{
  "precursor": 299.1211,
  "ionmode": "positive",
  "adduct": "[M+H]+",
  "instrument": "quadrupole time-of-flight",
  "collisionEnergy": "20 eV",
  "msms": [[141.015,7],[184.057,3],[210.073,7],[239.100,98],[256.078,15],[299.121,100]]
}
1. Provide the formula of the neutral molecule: C14H16F2N2O3
2. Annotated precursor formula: C14H17F2N2O3+
3. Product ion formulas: 256.078 C12H12F2NO3+, 239.100 C12H13F2N2O+, 210.073 C11H10F2NO+, 141.015 C7H3F2O+
4. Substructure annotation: carboxylic acid, amide, tertiary amine, benzene ring, piperazine, aryl fluoride
5. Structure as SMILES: O=C(O)CCN1CCN(C(=O)c2c(F)cccc2F)CC1
6. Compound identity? 3-[4-(2,6-difluorobenzoyl)piperazin-1-yl]propanoic acid
